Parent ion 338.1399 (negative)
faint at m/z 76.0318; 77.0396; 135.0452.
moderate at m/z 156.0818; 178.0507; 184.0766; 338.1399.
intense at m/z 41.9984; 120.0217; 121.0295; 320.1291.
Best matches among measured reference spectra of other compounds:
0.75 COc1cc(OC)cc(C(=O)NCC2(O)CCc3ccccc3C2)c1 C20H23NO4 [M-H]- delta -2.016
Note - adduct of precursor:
[M-H]-
Which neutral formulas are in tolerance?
C20H21NO4 (+0.3 ppm), C13H27ClN3O3P (-2.0 ppm), C15H22ClN5O2 (+2.9 ppm), C14H30NO2PS2 (+4.8 ppm); 23 CHNOPSFCl formulas within 5 ppm
Neutral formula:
C20H21NO4
Which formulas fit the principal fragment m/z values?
320.1291 C20H18NO3-, 184.0766 C12H10NO-, 178.0507 C9H8NO3-, 156.0818 C11H10N-, 121.0295 C7H5O2-, 120.0217 C7H4O2-, 76.0318 C6H4-, 41.9984 CNO-
Compute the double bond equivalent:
11
Which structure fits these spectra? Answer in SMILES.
c1cc(C(=O)OC)ccc1C(=O)NCC1(O)CCc2ccccc2C1
Instrument:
Orbitrap ID-X, MSn scans merged into one pseudo-MS2
Collision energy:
merged NCE 20/30/40/60
